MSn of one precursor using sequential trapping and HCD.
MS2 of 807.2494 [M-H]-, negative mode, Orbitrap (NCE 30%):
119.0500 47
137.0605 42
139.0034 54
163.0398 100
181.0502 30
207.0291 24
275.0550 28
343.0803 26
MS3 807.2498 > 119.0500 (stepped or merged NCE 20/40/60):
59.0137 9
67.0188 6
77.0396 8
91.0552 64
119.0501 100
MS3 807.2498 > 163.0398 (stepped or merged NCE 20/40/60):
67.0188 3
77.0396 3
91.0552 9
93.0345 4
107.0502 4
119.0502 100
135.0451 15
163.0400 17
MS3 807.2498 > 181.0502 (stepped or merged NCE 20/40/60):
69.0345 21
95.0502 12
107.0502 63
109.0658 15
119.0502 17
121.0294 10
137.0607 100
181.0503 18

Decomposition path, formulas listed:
C41H43O17- -(C33H36O16)-> C8H7O-
C41H43O17- -(C32H36O14)-> C9H7O3-
C41H43O17- -(C32H34O13)-> C9H9O4-
Which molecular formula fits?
C41H44O17
Based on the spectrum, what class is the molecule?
Lipids and lipid-like molecules > Prenol lipids > Terpene glycosides
SMILES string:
O=C(C=Cc1ccccc1)OCC=C1C(OC2OC(CO)C(O)C(O)C2O)OC=C(C(=O)OCCc2ccc(O)c(O)c2)C1CC(=O)OCCc1ccc(O)c(O)c1
